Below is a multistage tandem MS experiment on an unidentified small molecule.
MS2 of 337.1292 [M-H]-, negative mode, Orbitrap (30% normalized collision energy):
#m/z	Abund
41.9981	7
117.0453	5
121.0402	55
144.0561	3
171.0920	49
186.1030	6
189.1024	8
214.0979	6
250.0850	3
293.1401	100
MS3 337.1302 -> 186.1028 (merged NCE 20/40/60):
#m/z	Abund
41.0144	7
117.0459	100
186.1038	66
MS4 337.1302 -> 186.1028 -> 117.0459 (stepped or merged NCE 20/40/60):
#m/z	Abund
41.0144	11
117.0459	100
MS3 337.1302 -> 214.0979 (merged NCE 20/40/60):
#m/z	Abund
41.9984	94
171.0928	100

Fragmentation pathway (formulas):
C18H17N4O3- -(C7H5NO3)-> C11H12N3- -(C4H7N)-> C7H5N2-
C18H17N4O3- -(C6H5NO2)-> C12H12N3O-
What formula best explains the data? C18H18N4O3. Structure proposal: CC(C)C(NC(=O)c1ccc(C(=O)O)cn1)c1nc2ccccc2[nH]1.
